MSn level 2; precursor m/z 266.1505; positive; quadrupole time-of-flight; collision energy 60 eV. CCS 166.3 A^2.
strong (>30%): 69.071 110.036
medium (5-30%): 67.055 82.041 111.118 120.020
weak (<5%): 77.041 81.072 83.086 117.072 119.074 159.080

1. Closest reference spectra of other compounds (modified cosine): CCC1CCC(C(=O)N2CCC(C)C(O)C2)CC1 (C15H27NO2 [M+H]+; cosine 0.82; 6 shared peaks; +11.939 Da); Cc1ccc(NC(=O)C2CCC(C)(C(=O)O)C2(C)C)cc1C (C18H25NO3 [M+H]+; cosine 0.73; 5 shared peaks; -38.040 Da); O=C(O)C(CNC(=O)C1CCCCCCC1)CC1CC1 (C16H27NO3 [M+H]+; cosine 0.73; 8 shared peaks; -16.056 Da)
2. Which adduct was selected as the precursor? [M+H]+
3. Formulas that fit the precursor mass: C13H19N3O3 (+2.2 ppm), C12H24ClNO3 (-4.7 ppm), C8H20ClN7O (+5.4 ppm), C11H16FN7 (-7.2 ppm), C13H22ClF2N (+8.8 ppm); 10 CHNOPSFCl formulas within 10 ppm
4. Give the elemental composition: C13H19N3O3
5. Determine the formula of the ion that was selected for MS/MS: C13H20N3O3+
6. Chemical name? 3-(1-methylcycloheptaneamido)-1H-pyrazole-5-carboxylic acid
7. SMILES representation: CC1(C(=O)Nc2cc(C(=O)O)[nH]n2)CCCCCC1
